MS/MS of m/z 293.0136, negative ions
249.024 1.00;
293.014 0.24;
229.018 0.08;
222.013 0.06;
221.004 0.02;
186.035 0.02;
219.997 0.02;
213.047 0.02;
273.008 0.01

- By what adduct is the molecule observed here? [M-H]-
- Mass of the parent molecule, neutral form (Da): 294.0207
- Identify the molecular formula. C13H8ClFN2O3
- Can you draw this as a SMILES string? O=C(O)c1ccc(F)c(NC(=O)c2ccc(Cl)cn2)c1
- Instrument: Bruker timsTOF Pro 2
- Which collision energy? stepped 20/40/60 eV
- Collision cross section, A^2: 240.2
